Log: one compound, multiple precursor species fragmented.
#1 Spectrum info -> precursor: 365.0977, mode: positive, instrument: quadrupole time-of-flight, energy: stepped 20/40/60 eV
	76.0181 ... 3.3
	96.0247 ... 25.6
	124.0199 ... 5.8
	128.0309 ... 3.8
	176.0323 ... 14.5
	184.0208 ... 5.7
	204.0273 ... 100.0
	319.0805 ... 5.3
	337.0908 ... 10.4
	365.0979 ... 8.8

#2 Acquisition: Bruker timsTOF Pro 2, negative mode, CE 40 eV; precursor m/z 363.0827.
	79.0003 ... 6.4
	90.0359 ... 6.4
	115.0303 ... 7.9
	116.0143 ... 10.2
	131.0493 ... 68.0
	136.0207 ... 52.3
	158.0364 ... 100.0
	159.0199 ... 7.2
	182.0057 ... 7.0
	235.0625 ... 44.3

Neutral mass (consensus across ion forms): 364.0904 from 365.0977 as [M+H]+, 364.0900 from 363.0827 as [M-H]-
Question: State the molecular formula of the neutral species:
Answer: C15H11F3N6O2
Question: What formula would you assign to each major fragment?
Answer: from the [M-H]- precursor, 182.0057 C8H2F2NO2-, 136.0207 C7H3FNO-, 116.0143 C7H2NO-, 115.0303 C7H3N2-, 79.0003 C2HF2O-
Question: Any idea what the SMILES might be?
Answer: O=C(Nc1cccc(-n2cnnn2)c1)c1cccnc1OCC(F)(F)F
Question: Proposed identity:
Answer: N-[3-(1H-1,2,3,4-tetrazol-1-yl)phenyl]-2-(2,2,2-trifluoroethoxy)pyridine-3-carboxamide
